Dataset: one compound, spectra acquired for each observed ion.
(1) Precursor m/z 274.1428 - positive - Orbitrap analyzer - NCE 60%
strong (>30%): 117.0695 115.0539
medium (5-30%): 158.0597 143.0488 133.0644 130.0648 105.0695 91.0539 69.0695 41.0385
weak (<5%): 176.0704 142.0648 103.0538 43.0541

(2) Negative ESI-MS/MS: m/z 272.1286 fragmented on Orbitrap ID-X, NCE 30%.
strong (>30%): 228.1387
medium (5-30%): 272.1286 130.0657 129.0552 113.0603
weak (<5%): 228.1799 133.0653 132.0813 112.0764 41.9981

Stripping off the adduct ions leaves 273.1355 from 274.1428 as [M+H]+, 273.1359 from 272.1286 as [M-H]-.
What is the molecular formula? C16H19NO3. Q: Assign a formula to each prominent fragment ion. from the [M-H]- precursor, 228.1387 C15H18NO-, 133.0653 C9H9O-, 130.0657 C9H8N-. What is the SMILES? CCC1(C(=O)N2CCc3c(cccc3C(=O)O)C2)CC1.
